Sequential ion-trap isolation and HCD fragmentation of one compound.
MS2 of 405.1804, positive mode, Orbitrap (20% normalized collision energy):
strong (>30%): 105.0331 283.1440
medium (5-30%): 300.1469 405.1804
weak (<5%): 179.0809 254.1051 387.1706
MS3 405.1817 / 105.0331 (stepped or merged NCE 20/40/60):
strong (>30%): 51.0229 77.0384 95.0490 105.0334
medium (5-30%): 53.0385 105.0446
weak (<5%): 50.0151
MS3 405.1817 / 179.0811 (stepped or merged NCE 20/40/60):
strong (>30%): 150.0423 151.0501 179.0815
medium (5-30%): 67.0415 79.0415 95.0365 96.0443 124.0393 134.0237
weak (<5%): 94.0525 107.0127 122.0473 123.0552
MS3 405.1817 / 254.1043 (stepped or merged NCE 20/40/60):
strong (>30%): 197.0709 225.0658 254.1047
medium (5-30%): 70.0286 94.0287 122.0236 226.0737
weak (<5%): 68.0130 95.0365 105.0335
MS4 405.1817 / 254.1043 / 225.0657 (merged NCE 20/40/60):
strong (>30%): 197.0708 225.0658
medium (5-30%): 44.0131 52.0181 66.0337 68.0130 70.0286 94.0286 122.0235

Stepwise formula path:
C24H25N2O4+, minus C17H20N2O3 gives C7H5O+
C24H25N2O4+, minus C9H11O2 gives C15H14N2O2+, minus C2H5 gives C13H9N2O2+
{"adduct": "[M+H]+", "formula": "C24H24N2O4", "smiles": "CCOc1cc(NC(=O)c2ccccc2)c(OCC)cc1NC(=O)c1ccccc1"}
